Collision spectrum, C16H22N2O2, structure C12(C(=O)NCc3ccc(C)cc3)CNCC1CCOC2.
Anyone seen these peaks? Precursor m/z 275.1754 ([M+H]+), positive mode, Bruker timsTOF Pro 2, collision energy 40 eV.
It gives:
  67.0541(4%) <C5H7+>
  68.0495(4%) <C4H6N+>
  77.0385(8%) <C6H5+>
  79.0542(14%) <C6H7+>
  81.0700(4%) <C6H9+>
  82.0651(13%) <C5H8N+>
  93.0580(3%) <C6H7N+>
  94.0655(6%) <C6H8N+>
  96.0798(2%) <C6H10N+>
  97.0650(23%) <C6H9O+>
  103.0540(6%) <C8H7+>
  105.0701(100%) <C8H9+>
  108.0811(5%) <C7H10N+>
  125.0600(11%) <C7H9O2+>
  126.0916(21%) <C7H12NO+>
  154.0862(4%) <C8H12NO2+>
Ion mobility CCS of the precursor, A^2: 170.4
